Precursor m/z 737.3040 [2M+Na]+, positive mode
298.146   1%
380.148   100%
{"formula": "C20H23NO5", "smiles": "COC(C(=O)N1CCC(Cc2occc2C(=O)O)CC1)c1ccccc1", "instrument": "Bruker timsTOF Pro 2", "collision_energy": "60 eV", "ccs": "262.7"}
